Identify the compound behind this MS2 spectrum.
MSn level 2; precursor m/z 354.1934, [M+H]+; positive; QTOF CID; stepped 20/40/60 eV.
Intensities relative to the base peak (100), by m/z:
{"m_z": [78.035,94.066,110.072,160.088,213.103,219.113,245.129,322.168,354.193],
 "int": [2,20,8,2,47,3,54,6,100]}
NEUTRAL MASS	353.1852
PRECURSOR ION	C19H24N5O2+
NEUTRAL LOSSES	CH4O (methanol) to 322.168
FORMULA	C19H23N5O2
RDBE	11
GROUPS	methoxy; tertiary amine; nitrile; benzene ring; pyrrolidine
SMILES	COC1CC(c2nc(C3CC3)n[nH]2)N(CCOc2cccc(C#N)c2)C1
